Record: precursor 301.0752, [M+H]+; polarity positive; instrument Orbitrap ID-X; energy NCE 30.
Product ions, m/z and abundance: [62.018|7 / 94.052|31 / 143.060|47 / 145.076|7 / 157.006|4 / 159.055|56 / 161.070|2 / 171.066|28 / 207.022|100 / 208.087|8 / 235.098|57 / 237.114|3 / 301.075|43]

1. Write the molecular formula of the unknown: C14H12N4O2S
2. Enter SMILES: c1ccnn1-c1ccc(S(=O)(=O)Nc2ccccn2)cc1
